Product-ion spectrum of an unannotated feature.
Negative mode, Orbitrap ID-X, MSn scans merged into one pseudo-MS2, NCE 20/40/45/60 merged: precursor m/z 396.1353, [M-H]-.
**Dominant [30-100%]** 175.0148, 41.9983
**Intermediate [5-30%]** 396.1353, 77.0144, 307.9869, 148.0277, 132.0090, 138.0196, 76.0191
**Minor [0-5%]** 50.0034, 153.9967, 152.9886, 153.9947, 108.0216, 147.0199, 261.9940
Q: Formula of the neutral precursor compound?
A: C21H20FN3O4
Q: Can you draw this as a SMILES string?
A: O=C(Nc1ccc2[nH]c(=O)oc2c1)C(=O)N1CCC(Cc2ccc(F)cc2)CC1
Q: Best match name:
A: Radiprodil
